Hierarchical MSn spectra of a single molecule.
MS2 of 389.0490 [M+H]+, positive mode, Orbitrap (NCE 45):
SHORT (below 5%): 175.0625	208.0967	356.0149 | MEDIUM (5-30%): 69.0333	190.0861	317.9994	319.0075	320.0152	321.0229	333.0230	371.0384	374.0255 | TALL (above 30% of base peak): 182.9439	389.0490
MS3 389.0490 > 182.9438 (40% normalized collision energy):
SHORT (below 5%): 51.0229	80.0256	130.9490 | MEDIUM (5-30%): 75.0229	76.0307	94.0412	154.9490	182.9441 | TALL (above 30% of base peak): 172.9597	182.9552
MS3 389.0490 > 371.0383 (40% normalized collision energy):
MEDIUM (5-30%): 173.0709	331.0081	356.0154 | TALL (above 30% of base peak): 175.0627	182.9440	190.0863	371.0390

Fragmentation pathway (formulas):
C18H18BrN2O3+ -(C11H14N2O2)-> C7H4BrO+
C18H18BrN2O3+ -(H2O)-> C18H16BrN2O2+
From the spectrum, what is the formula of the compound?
C18H17BrN2O3
Molecular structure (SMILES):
O=C(Nc1ccc(N2CCCC2=O)c(OC)c1)c1cccc(Br)c1
